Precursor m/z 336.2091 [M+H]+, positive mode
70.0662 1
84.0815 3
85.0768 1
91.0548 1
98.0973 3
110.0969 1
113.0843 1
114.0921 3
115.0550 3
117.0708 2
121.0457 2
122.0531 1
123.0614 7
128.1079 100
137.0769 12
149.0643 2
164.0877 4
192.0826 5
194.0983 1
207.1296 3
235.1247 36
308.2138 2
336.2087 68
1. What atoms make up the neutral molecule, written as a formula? C18H26FN3O2
2. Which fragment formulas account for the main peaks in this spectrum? 235.1247 C13H16FN2O+, 192.0826 C11H11FNO+, 164.0877 C10H11FN+, 128.1079 C7H14NO+, 123.0614 C8H8F+
3. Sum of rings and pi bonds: 7
4. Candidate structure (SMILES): Cc1cc(F)ccc1C1C(=O)NCCN1CCN1CCOC(C)C1
5. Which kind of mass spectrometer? Bruker timsTOF Pro 2
6. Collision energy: 20/40/60 eV combined
7. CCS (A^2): 173.5
